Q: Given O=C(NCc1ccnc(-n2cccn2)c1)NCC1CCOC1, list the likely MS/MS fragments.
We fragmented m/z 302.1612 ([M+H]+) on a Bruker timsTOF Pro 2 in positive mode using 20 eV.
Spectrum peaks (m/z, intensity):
m/z 85.066,2 | 102.092,10 | 175.099,44 | 201.078,72 | 302.162,100
CCS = 164.9
